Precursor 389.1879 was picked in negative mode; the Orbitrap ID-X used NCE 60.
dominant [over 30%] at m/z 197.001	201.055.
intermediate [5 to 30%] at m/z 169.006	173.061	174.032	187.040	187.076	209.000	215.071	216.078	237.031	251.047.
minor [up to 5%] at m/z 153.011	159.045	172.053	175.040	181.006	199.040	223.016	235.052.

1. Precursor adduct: [M-H]-
2. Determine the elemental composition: C23H31ClO3
3. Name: Ilicicolin A
4. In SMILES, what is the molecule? CC(C)=CCCC(C)=CCCC(C)=CCc1c(O)c(Cl)c(C)c(C=O)c1O
